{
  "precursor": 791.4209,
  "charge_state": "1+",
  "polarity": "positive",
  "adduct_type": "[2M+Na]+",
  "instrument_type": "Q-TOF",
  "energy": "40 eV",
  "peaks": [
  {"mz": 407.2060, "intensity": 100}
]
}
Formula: C21H28N4O3
Fragments: 407.2060 C21H28N4NaO3+
